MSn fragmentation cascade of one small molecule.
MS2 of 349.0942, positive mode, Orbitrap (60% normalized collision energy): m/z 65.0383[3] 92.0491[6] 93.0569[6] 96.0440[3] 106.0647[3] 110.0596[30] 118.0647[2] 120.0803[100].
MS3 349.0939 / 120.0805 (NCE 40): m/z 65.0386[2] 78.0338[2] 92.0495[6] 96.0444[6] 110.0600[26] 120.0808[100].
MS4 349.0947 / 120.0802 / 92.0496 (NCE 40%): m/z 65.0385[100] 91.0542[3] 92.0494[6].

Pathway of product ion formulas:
C13H16F3N4O2S+, minus C5H6F3N3O2S gives C8H10N+, minus C2H4 gives C6H6N+
1. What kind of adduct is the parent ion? [M+H]+
2. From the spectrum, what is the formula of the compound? C13H15F3N4O2S
3. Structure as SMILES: Cn1nc(C(F)(F)F)cc1S(=O)(=O)NCCCc1ccccn1
